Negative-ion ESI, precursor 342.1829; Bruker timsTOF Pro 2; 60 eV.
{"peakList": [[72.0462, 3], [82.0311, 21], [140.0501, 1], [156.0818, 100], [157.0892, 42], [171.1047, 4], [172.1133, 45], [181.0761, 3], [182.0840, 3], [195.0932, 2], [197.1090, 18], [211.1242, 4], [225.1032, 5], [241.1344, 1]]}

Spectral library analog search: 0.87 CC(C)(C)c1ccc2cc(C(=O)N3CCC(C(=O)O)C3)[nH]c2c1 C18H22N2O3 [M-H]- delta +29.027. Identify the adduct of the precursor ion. [M-H]-. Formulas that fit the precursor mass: C13H31Cl2N5O (-1.1 ppm), C19H25N3O3 (+1.7 ppm), C16H29ClF3NO (+3.5 ppm); 38 CHNOPSFCl formulas within 10 ppm. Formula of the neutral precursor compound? C19H25N3O3. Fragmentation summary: 225.1032 C14H13N2O-; 197.1090 C13H13N2-; 172.1133 C12H14N-; 156.0818 C11H10N-; 82.0311 C4H4NO-. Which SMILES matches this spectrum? CC(C)(C)c1ccc2[nH]c(C(=O)N3CCOCC3CC(N)=O)cc2c1.
